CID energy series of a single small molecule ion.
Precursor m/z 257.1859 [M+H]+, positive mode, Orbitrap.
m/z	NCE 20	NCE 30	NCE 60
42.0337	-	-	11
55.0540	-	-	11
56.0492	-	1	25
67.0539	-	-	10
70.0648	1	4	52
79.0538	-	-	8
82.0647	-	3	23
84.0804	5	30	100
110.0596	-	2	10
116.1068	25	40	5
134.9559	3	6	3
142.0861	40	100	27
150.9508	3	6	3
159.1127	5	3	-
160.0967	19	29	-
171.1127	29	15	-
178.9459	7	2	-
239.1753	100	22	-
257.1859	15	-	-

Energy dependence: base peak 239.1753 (C13H23N2O2+) at low CE -> 84.0804 (C5H10N+) at high CE.
Based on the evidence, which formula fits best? C13H24N2O3
Structure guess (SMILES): COC1CCCN(C(=O)NCCC2(O)CCC2)C1
